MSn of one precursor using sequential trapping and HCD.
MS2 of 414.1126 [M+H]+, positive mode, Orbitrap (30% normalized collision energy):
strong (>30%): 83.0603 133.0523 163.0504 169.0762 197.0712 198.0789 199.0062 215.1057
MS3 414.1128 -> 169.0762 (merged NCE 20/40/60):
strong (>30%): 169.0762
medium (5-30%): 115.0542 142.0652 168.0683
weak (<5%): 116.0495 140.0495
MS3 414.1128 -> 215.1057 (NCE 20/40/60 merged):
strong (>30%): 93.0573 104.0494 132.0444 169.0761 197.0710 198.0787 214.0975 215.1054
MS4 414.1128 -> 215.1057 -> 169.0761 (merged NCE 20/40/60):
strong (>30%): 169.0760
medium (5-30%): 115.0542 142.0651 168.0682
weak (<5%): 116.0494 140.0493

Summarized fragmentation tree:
C20H20N3O5S+ -(C9H11NO5S)-> C11H9N2+
Q: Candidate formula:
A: C20H19N3O5S
Q: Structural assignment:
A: S(=O)(=O)(Nc1ccccc1Cc1nc(C2CC2)no1)c1ccc(C(=O)OC)cc1
